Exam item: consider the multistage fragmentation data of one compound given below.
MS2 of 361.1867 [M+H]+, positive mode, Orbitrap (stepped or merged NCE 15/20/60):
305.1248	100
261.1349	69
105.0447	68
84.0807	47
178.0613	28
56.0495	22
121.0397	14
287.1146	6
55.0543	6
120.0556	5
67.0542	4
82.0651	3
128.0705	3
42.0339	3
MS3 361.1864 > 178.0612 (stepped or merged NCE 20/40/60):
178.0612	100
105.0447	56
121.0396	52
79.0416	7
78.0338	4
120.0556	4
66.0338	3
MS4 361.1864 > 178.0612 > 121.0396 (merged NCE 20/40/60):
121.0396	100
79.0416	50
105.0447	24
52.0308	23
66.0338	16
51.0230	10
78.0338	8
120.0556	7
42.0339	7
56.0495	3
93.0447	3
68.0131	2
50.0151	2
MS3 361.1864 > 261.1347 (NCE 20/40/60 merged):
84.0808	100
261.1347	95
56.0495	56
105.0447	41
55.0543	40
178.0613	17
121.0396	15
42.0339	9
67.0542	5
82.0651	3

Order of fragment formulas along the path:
C18H25N4O4+ -(C10H17NO2)-> C8H8N3O2+ -(C2H3NO)-> C6H5N2O+
C18H25N4O4+ -(C5H8O2)-> C13H17N4O2+
{"formula": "C18H24N4O4", "smiles": "CC(C)(C)OC(=O)N1CCC(OCc2nc(-c3ccncc3)no2)CC1"}
